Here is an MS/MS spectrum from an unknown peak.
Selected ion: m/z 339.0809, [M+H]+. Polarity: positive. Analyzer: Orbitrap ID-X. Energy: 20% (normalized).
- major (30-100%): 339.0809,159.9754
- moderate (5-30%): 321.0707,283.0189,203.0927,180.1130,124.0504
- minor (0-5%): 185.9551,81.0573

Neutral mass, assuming [M+H]+: 339.0809 - 1.0073 = 338.0736 Da.
Elemental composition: C14H19BrN4O, -1.8 ppm, RDBE 7.
Main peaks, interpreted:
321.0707 C14H18BrN4+, loss of water (H2O)
283.0189 C10H12BrN4O+, loss of C4H8
203.0927 C10H11N4O+, loss of C4H9Br
185.9551 C6H5BrNO+, loss of C8H15N3
180.1130 C9H14N3O+, loss of C5H6BrN
159.9754 C5H7BrN+, loss of C9H13N3O
124.0504 C5H6N3O+, loss of C9H14BrN
It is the C14H19BrN4O compound drawn as CCC(C)n1nc(NC(=O)c2cc(Br)cn2C)cc1C.
